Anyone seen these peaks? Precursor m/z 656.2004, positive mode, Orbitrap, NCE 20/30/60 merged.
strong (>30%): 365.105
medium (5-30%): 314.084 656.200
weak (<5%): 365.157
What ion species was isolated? [M+Na]+. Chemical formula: C23H39NO19. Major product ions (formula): 365.105 C12H22NaO11+, 314.084 C11H17NNaO8+. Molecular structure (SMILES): CC(=O)NC1C(O)CC(OC2C(O)C(CO)OC(OC(C(O)CO)C(O)C(O)C=O)C2O)(C(=O)O)OC1C(O)C(O)CO. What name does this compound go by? 3'-Sialyllactose.
